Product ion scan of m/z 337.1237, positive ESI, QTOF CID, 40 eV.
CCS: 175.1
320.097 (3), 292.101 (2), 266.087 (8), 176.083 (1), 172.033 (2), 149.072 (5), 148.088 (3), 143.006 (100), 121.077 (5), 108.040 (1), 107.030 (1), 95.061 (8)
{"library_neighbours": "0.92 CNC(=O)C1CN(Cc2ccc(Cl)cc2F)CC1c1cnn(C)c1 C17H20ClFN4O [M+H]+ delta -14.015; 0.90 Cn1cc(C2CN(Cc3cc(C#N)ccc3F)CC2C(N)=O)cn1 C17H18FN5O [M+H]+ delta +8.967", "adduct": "[M+H]+", "formula": "C16H18ClFN4O", "fragments": "266.087 C13H14ClFN3+, 149.072 C8H9N2O+, 143.006 C7H5ClF+", "rdbe": "9", "groups": "amide; tertiary amine; benzene ring; pyrrolidine; pyrazole; aryl fluoride; aryl chloride", "smiles": "Cn1cc(C2CN(Cc3c(F)cccc3Cl)CC2C(N)=O)cn1"}
